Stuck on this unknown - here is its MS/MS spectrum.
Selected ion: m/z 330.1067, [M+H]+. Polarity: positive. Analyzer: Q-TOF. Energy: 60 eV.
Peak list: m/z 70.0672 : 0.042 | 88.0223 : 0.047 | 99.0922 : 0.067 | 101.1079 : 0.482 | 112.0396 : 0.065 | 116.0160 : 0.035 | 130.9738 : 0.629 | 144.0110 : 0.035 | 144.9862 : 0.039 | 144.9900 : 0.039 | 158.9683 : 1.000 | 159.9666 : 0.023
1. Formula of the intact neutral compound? C12H19N5O2S2
2. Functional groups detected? amide; tertiary amine; thioether; piperazine
3. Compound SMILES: CN1CCN(C(=O)CN(C)C(=O)CSc2nncs2)CC1
4. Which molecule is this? N-methyl-N-[2-(4-methylpiperazin-1-yl)-2-oxoethyl]-2-(1,3,4-thiadiazol-2-ylsulfanyl)acetamide
